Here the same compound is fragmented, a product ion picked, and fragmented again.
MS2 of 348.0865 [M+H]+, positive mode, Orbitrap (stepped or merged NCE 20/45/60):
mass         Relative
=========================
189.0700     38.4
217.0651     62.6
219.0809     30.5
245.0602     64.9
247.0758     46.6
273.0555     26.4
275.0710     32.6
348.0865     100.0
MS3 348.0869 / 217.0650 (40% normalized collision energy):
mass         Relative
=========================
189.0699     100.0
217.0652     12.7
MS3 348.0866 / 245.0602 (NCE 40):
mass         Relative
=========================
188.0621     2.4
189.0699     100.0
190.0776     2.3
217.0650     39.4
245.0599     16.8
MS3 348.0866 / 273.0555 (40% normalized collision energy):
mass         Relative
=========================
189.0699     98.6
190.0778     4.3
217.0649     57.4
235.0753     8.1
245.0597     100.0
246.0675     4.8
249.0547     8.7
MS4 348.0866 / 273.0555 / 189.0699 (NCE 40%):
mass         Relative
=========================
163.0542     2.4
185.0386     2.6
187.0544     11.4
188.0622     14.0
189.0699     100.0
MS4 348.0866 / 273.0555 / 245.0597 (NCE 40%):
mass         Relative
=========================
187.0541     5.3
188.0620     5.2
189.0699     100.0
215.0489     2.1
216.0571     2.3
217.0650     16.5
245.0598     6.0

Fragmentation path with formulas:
C20H14NO5+, minus C4H5NO4 gives C16H9O+
C20H14NO5+, minus C3H5NO3 gives C17H9O2+
C20H14NO5+, minus C2H5NO2 gives C18H9O3+, minus CO gives C17H9O2+
Which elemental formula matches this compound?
C20H13NO5
Proposed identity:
Helioxanthin derivative 5-4-2
Translate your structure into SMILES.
O=C1NCc2c1cc1ccc3c(c1c2-c1ccc2c(c1)OCO2)OCO3
